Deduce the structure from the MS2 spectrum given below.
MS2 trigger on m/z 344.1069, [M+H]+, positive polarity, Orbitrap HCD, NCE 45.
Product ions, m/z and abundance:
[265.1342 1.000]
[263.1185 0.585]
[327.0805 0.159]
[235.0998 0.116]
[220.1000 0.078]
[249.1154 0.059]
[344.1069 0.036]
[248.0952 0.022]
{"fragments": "327.0805 C17H15N2O3S+; 265.1342 C17H17N2O+; 263.1185 C17H15N2O+; 249.1154 C17H15NO+; 235.0998 C16H13NO+", "formula": "C17H17N3O3S", "rdbe": "11", "groups": "methoxy, sulfonamide, benzene ring, pyridine", "smiles": "c1cc(-c2ccnc3cc(OC)ccc23)ccc1CNS(N)(=O)=O", "name": "Enpp-1-IN-1"}
